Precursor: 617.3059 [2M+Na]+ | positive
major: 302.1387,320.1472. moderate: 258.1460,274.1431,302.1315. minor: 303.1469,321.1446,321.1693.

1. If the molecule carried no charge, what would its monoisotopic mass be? 297.1576
2. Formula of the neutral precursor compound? C15H23NO5
3. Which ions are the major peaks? 320.1472 C15H23NNaO5+, 258.1460 C14H21NNaO2+
4. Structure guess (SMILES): O(C(=O)N1CCCC(O)(C2(C(=O)O)CCC2)C1)C1CCC1
5. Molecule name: 1-[1-(cyclobutoxycarbonyl)-3-hydroxypiperidin-3-yl]cyclobutane-1-carboxylic acid
6. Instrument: Bruker timsTOF Pro 2
7. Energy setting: 60 eV
8. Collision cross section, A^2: 240.4
